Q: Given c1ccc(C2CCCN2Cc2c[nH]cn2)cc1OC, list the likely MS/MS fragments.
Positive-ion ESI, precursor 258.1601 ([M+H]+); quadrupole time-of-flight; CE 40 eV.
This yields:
- 81.0456 | 100 C4H5N2+
- 161.0966 | 90 C11H13O+
- 146.0730 | 34
- 91.0550 | 28 C7H7+
- 121.0654 | 21 C8H9O+
- 129.0702 | 16 C10H9+
- 119.0498 | 12 C8H7O+
- 107.0498 | 11 C7H7O+
- 105.0707 | 9 C8H9+
- 131.0499 | 7 C9H7O+
- 128.0624 | 7 C10H8+
- 130.0779 | 6 C10H10+
- 133.0651 | 6 C9H9O+
- 131.0860 | 5 C10H11+
- 135.0809 | 4 C9H11O+
- 144.0578 | 3
CCS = 161.9
